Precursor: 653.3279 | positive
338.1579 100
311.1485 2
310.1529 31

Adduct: [2M+Na]+
Formula: C16H21N5O2
Smiles: CCC(OC1CCCC1)C(=O)Nc1ccc(-c2nnn[nH]2)cc1
Instrument: Bruker timsTOF Pro 2
Collision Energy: stepped 20/40/60 eV
Ccs: 271.3
